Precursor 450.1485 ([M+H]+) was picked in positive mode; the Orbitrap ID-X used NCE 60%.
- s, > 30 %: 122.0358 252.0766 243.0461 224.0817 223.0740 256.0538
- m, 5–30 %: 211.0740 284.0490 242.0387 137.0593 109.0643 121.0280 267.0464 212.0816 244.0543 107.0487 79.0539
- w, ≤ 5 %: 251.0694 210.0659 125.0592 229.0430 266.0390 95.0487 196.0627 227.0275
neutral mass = 449.1409
candidate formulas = C15H25FN7O4PS (+0.4 ppm), C18H28ClF4NO3S (-0.5 ppm), C24H23N3O4S (+0.7 ppm), C13H23ClF3N7O5 (+2.4 ppm), C14H21F6N7OS (-4.5 ppm); 122 CHNOPSFCl formulas within 5 ppm
formula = C24H23N3O4S
smiles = COc1ccccc1OCC(=O)Nc1ccc2c(c1)Sc1ncccc1C(=O)N2C(C)C
